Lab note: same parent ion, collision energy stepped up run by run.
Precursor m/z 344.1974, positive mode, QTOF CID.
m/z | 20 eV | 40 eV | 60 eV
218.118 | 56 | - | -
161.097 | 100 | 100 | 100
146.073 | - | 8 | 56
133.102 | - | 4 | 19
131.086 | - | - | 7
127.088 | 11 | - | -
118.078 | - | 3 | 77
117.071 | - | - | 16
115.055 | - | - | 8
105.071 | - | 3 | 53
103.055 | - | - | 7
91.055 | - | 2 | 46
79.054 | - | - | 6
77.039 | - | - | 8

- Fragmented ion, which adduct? [M+H]+
- Peak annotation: 218.118 C13H16NO2+; 161.097 C11H13O+; 146.073 C8H8N3+; 133.102 C10H13+; 127.088 C6H11N2O+; 118.078 C9H10+; 117.071 C9H9+
- Elemental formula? C19H25N3O3
- Assigned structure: Cc1noc(C)c1N(C)C(=O)CNC(=O)c1ccc(C(C)(C)C)cc1
- Annotated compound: 2-[(4-tert-butylphenyl)formamido]-N-(3,5-dimethyl-1,2-oxazol-4-yl)-N-methylacetamide
